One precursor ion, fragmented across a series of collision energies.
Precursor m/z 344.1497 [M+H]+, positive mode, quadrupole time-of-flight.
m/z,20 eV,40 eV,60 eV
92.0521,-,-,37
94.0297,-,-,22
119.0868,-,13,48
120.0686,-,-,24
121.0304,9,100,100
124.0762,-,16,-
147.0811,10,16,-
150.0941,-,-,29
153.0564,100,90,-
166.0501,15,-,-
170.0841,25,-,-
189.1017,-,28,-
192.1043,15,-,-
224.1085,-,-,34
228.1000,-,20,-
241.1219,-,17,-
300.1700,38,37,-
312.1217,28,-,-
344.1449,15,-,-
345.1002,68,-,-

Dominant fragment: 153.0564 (C8H9O3+) at low energy, 121.0304 (C7H5O2+) at high energy.
Which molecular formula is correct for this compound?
C19H21NO5
Please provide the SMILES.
COC(=O)c1cc(CNC(=O)C2Cc3cc(C)c(C)cc3O2)oc1C
